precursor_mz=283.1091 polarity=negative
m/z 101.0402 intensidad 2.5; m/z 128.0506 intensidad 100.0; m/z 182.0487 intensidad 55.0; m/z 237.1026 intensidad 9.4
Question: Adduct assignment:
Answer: [M-H]-
Question: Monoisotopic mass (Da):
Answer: 284.1161
Question: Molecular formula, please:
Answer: C16H16N2O3
Question: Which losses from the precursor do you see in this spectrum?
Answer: CH2O2 (formic acid (or H2O + CO)) to 237.1026
Question: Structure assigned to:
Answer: 3-cyclopropyl-2-[(isoquinolin-5-yl)formamido]propanoic acid
Question: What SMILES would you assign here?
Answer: c1cncc2cccc(C(=O)NC(CC3CC3)C(=O)O)c12
Question: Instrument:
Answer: Bruker timsTOF Pro 2
Question: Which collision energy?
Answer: 40 eV
Question: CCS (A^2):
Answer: 172.5
